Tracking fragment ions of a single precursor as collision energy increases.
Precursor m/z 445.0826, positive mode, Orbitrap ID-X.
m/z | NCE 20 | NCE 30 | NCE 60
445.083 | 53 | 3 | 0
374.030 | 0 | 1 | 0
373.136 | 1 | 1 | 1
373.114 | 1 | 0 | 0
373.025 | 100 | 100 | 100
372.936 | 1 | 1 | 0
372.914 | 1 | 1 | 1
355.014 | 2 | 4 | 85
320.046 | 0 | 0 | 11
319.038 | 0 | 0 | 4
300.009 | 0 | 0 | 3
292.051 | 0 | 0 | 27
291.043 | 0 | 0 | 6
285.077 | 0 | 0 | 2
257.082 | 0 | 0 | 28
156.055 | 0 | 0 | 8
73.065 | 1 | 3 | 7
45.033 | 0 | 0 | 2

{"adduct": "[M+H]+", "fragments": "373.025 C17H11Cl2N4O2+, 355.014 C17H9Cl2N4O+", "formula": "C21H18Cl2N4O3", "smiles": "COCC(C)OC(=O)c1c(N)n(-c2cc(Cl)cc(Cl)c2)c2nc3ccccc3nc12"}
